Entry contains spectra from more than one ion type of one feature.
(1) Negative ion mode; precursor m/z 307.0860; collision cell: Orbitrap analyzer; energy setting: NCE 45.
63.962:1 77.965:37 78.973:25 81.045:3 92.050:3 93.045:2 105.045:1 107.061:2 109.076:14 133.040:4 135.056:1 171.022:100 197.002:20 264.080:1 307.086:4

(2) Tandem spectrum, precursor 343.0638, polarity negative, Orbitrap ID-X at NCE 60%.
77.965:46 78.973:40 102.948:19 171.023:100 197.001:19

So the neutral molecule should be 308.0933 from 307.0860 as [M-H]-, 308.0944 from 343.0638 as [M+Cl]-.
Molecular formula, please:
C13H16N4O3S
What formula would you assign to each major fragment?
from the [M+Cl]- precursor, 78.973 HNO2S-, 77.965 NO2S-
Structure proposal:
CCn1ncc(C(=O)Nc2ccc(S(N)(=O)=O)cc2)c1C
